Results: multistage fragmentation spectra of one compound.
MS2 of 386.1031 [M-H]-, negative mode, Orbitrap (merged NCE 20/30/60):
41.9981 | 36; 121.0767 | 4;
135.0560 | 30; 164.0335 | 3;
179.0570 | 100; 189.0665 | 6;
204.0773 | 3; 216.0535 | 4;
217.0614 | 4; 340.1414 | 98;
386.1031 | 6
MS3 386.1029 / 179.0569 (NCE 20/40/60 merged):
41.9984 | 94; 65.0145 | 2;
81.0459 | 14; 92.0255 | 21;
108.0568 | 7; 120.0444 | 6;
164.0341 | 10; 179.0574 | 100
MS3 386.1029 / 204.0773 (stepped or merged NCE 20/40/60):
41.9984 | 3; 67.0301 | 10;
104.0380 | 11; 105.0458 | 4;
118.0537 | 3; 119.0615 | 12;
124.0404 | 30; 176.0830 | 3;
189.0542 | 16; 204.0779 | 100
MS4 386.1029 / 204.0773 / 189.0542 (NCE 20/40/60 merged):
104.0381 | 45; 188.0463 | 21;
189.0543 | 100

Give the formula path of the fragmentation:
C18H17ClN5O3-, minus C11H10ClNO gives C7H7N4O2-
C18H17ClN5O3-, minus C8H7ClN2O gives C10H10N3O2-, minus CH3 gives C9H7N3O2-
FORMULA: C18H18ClN5O3
SMILES: Cn1ccnc1C1(CNC(=O)C2CC2c2ccc(Cl)cc2)NC(=O)NC1=O
